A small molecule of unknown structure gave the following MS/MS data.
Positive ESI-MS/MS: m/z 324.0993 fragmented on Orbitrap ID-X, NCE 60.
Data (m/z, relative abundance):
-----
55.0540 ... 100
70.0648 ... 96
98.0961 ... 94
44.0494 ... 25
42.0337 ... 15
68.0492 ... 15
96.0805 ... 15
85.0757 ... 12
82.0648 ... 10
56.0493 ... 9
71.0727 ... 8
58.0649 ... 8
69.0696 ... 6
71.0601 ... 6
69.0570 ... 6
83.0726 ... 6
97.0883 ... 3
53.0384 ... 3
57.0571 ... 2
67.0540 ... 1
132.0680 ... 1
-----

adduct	[M+H]+
formula	C12H16F3N3O2S
smiles	CN1CCC(NS(=O)(=O)c2cccnc2C(F)(F)F)CC1
